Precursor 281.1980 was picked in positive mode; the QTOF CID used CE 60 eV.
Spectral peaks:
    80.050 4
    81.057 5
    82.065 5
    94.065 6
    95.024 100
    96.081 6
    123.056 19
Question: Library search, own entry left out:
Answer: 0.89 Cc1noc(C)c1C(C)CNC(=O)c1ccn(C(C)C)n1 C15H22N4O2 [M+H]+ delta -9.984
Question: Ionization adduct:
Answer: [M+H]+
Question: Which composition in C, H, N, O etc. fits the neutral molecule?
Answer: C14H24N4O2
Question: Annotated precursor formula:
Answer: C14H25N4O2+
Question: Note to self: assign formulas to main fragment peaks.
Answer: 123.056 C6H7N2O+, 96.081 C6H10N+, 95.024 C4H3N2O+
Question: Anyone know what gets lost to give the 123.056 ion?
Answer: C8H18N2O
Question: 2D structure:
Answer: CCn1cc(C(=O)N(C)CC2CC(OC)CN2C)cn1
